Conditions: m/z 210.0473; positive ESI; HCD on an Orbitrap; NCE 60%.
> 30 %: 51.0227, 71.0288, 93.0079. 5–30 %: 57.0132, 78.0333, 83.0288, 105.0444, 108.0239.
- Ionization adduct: [M+H-H2O]+
- Give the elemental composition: C9H7F2N3O2
- Write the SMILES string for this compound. Cc1cc(C(F)F)n2ncc(C(=O)O)c2n1
